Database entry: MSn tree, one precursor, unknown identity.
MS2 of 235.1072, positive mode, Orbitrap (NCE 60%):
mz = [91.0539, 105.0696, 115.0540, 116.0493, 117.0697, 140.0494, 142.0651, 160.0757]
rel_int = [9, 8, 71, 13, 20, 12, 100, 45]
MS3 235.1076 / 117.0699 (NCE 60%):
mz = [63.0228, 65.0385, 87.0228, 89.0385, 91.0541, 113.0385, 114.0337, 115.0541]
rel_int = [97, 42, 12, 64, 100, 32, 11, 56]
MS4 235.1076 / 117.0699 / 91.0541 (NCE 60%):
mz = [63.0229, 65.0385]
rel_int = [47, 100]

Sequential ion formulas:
C12H15N2O3+, minus C3H6N2O3 gives C9H9+, minus C2H2 gives C7H7+
Q: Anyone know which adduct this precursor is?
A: [M+H]+
Q: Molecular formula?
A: C12H14N2O3
Q: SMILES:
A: O=C(O)CNC(=O)N1CCc2ccccc2C1
